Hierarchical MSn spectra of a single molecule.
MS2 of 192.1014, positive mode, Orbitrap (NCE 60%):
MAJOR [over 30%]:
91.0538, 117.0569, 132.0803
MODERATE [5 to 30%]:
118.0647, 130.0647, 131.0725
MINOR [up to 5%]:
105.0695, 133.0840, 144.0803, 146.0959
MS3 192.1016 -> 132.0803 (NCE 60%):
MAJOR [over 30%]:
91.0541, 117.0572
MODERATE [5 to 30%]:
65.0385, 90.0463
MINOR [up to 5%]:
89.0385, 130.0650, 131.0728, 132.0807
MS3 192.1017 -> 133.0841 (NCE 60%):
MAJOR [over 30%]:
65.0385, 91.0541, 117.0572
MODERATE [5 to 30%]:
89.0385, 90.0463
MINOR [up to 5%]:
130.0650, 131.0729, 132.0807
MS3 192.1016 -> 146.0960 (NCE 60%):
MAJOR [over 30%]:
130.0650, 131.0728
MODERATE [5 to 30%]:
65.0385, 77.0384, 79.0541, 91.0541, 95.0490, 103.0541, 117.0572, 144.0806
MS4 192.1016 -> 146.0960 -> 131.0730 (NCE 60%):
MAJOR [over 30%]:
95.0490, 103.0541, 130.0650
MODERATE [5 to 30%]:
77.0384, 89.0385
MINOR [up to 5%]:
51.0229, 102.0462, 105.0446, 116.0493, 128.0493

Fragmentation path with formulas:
C11H14NO2+ -(C2H4O2)-> C9H10N+
C11H14NO2+ -(CH2O2)-> C10H12N+ -(CH3)-> C9H9N+
{"adduct": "[M+H]+", "formula": "C11H13NO2", "smiles": "CN1CC(CC(=O)O)c2ccccc21", "name": "2-(1-methyl-2,3-dihydro-1H-indol-3-yl)acetic acid"}
